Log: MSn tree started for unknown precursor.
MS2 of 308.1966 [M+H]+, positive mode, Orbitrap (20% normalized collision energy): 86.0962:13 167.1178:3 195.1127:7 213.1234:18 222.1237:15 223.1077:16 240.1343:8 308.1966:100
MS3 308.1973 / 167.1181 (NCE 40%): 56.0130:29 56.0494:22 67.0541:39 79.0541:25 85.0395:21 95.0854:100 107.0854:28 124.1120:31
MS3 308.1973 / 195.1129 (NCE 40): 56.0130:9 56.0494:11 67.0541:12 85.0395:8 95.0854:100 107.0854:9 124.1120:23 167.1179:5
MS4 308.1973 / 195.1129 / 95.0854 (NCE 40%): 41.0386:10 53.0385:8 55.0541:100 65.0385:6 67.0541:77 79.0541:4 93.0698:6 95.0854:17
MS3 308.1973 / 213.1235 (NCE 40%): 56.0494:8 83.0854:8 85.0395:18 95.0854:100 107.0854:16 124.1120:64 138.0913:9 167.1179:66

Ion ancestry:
C16H26N3O3+, minus C7H11NO2 gives C9H15N2O+
C16H26N3O3+, minus C6H11NO gives C10H15N2O2+, minus C3H4N2O2 gives C7H11+
Formula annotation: C16H25N3O3. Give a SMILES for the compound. C1CCC(C)C2(C1)NC(=O)N(CC(=O)NC1CCCC1)C2=O. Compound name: N-cyclopentyl-2-(6-methyl-2,4-dioxo-1,3-diazaspiro(4.5)decan-3-yl)acetamide.
